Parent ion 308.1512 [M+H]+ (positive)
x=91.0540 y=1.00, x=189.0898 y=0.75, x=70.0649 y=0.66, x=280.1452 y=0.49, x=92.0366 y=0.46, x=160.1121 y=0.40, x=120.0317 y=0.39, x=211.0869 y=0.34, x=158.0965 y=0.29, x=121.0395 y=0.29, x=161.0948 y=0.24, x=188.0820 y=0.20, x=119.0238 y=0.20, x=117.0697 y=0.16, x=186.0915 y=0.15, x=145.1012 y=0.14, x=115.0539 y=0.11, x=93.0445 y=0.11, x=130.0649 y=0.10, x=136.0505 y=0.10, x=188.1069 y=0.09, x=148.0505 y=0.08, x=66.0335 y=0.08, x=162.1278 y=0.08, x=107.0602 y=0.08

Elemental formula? C17H17N5O
Major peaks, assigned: 160.1121 C11H14N+, 158.0965 C11H12N+, 117.0697 C9H9+, 91.0540 C7H7+, 70.0649 C4H8N+
What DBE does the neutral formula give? 12
Which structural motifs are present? amide; benzene ring; pyridine; pyrrolidine
Translate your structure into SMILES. O=C(c1ccc2nnnn2c1)N1CCCC1Cc1ccccc1
Instrument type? Orbitrap ID-X
Energy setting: stepped or merged NCE 20/30/60
